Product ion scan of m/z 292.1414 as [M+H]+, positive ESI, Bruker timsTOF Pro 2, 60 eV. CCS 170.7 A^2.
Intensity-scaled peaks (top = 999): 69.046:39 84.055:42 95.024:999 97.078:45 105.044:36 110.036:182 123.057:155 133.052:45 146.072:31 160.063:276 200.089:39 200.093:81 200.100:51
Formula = C13H17N5O3
Groups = carboxylic acid; amide; pyrazole
Smiles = CCn1cc(C(=O)Nc2ccn(C(C)(C)C(=O)O)n2)cn1
